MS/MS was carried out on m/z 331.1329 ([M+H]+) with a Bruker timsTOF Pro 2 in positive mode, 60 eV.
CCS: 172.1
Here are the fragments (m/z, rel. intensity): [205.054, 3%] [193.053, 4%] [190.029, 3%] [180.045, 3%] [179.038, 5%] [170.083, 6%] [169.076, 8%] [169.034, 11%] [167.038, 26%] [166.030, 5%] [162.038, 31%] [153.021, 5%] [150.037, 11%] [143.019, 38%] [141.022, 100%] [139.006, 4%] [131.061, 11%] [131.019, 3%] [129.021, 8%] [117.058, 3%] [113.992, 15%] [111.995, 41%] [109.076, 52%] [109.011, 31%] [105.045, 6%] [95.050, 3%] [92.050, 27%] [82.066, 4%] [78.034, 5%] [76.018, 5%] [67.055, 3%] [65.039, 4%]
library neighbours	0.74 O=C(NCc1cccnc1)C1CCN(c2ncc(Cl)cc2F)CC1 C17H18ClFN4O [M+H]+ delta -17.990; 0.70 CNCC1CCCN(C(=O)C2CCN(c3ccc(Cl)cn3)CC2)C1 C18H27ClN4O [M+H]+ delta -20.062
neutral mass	330.1247
formula	C17H19ClN4O
fragments	141.022 C6H6ClN2+; 111.995 C5H3ClN+; 109.076 C6H9N2+
groups	amide, pyridine, piperidine, aryl chloride
smiles	Cc1ccnc(NC(=O)C2CCN(c3ncccc3Cl)CC2)c1
name	1-(3-chloropyridin-2-yl)-N-(4-methylpyridin-2-yl)piperidine-4-carboxamide
